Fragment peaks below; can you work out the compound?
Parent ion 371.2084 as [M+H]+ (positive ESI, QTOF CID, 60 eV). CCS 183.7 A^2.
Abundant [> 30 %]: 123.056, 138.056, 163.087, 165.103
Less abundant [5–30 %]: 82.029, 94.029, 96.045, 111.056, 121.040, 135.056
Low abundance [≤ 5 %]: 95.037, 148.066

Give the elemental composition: C20H26N4O3. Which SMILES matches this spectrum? CC(C)c1cc(C(=O)N2CCC(Oc3cccnc3N3CCCC3)C2)no1.
